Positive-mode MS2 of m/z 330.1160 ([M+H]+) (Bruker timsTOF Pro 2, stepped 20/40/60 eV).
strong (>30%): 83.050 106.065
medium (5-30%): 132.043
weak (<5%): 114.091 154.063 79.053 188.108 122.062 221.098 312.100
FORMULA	C18H19NO3S
NAME	N-{2-[(benzenesulfonyl)methyl]phenyl}-2-methylcyclopropane-1-carboxamide
SMILES	CC1CC1C(=O)Nc1ccccc1CS(=O)(=O)c1ccccc1
